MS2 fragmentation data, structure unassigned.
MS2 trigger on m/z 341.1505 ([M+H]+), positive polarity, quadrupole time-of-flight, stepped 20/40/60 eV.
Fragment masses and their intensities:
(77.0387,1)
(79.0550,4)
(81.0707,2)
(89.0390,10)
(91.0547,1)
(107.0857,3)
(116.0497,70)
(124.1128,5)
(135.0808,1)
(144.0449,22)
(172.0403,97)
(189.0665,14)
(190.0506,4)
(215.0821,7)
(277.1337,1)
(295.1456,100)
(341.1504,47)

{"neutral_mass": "340.1423", "precursor_ion": "C19H21N2O4+", "fragments": "295.1456 C18H19N2O2+, 172.0403 C10H6NO2+, 116.0497 C8H6N+", "neutral_losses": "CH2O2 (formic acid (or H2O + CO)) to 295.1456", "formula": "C19H20N2O4", "smiles": "O=C(O)C1CC2CCCCC2N1C(=O)c1coc(-c2ccccc2)n1"}
